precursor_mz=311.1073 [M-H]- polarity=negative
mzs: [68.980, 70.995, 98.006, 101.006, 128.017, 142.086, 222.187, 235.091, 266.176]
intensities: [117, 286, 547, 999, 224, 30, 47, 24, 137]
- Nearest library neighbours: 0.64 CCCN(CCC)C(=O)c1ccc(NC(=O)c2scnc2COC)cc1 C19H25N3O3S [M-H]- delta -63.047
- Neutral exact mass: 312.1144
- Suggest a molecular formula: C14H20N2O4S
- Main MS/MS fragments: 128.017 C5H6NOS-; 98.006 C4H4NS-; 68.980 C3HS-
- SMILES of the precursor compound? C1CCCC(NC(=O)c2scnc2COC)(C(=O)O)CC1
- Instrument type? Bruker timsTOF Pro 2
- Collision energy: 40 eV
- CCS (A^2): 184.0
